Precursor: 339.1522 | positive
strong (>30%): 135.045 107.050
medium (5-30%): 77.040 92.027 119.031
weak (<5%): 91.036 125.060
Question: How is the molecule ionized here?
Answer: [M+H]+
Question: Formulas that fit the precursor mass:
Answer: C17H20F2N2O3 (+2.1 ppm), C10H23FN8S2 (-6.5 ppm), C12H18F4N6O (-8.6 ppm); 52 CHNOPSFCl formulas within 10 ppm
Question: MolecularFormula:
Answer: C17H20F2N2O3
Question: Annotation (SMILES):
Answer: COc1cccc(C(=O)N2CCN(C(=O)C3(C(F)F)CC3)CC2)c1
Question: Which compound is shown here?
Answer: 1-[1-(difluoromethyl)cyclopropanecarbonyl]-4-(3-methoxybenzoyl)piperazine
Question: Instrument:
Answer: Bruker timsTOF Pro 2
Question: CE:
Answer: 40 eV
Question: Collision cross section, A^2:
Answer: 179.6
